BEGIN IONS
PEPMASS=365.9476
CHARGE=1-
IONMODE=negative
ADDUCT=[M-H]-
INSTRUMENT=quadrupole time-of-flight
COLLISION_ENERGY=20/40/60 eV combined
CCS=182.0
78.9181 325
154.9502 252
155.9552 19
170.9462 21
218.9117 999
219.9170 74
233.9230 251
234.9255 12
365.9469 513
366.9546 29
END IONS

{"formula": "C11H14BrNO4S2", "smiles": "CSCCC(NS(=O)(=O)c1ccc(Br)cc1)C(=O)O"}
